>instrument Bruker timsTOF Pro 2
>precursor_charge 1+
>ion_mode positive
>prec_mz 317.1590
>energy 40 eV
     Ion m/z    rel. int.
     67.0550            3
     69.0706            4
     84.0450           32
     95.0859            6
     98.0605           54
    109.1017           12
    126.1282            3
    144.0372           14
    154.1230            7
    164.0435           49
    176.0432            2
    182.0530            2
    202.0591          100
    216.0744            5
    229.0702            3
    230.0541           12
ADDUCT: [M+H]+
FORMULA: C14H19F3N4O
NAME: (5R,6S)-6-tert-butyl-5-{[4-(trifluoromethyl)pyrimidin-2-yl]amino}piperidin-2-one
SMILES: CC(C)(C)C1NC(=O)CCC1Nc1nccc(C(F)(F)F)n1
